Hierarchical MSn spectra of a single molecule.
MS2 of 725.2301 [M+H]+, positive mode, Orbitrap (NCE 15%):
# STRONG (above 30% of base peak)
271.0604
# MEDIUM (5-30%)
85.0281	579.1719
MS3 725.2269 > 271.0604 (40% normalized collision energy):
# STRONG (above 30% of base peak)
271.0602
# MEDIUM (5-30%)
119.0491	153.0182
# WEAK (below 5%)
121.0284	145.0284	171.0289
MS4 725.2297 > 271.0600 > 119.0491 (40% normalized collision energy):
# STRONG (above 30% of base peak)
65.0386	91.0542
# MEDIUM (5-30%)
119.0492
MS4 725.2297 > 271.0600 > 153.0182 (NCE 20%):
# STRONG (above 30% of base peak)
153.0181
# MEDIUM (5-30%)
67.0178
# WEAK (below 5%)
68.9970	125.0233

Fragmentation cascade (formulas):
C33H41O18+ -(C18H30O13)-> C15H11O5+ -(C7H4O4)-> C8H7O+
C33H41O18+ -(C18H30O13)-> C15H11O5+ -(C8H6O)-> C7H5O4+
Which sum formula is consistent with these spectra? C33H40O18
Give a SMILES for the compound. CC1OC(OCC2OC(Oc3cc(O)c4c(=O)cc(-c5ccc(O)cc5)oc4c3)C(OC3OC(C)C(O)C(O)C3O)C(O)C2O)C(O)C(O)C1O
Annotated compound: Ligustroflavone
Most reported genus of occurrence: Ligustrum
